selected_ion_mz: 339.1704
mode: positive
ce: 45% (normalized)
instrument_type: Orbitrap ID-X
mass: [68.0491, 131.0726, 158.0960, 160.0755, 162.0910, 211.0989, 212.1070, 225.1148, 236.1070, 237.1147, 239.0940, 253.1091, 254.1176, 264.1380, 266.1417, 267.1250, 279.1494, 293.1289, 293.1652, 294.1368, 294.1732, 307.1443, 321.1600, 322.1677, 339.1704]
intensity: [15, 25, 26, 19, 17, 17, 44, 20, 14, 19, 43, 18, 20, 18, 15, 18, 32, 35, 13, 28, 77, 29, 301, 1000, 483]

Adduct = [M+H]+
Formula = C20H22N2O3
Smiles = C1CC23C=CC[N+]4([O-])CCC5c6ccc(OC)cc6N(C(=O)C2)C34C15
